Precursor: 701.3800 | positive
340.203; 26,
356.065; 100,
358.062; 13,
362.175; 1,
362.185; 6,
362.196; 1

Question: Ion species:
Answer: [2M+Na]+
Question: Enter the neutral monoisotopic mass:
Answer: 339.1947
Question: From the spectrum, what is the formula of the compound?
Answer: C20H25N3O2
Question: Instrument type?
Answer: Bruker timsTOF Pro 2
Question: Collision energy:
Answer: 20 eV
Question: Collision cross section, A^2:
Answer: 253.3
